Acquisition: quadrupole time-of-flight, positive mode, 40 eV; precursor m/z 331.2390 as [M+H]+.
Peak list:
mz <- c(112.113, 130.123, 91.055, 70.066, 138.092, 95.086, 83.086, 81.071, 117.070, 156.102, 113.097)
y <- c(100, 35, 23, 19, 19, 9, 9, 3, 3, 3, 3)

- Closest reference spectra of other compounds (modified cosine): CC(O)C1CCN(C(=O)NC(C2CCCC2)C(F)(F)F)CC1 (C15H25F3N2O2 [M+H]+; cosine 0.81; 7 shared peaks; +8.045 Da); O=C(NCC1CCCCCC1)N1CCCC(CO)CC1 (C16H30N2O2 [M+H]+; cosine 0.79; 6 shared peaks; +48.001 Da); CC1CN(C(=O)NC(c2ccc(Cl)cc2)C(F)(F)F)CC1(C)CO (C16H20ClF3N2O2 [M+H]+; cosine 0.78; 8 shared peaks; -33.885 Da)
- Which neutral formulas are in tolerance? C20H30N2O2 (+3.0 ppm), C13H27FN8O (+7.7 ppm), C15H28F2N6 (-8.0 ppm); 13 CHNOPSFCl formulas within 10 ppm
- Predicted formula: C20H30N2O2
- Fragment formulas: 138.092 C8H12NO+, 130.123 C7H16NO+, 112.113 C7H14N+, 95.086 C7H11+, 91.055 C7H7+, 83.086 C6H11+, 81.071 C6H9+, 70.066 C4H8N+
- Do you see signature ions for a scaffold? 91.055 = benzyl/tropylium
- Annotated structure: CC1(C)CN(C(=O)NC2CCCC(c3ccccc3)C2)CCC1O
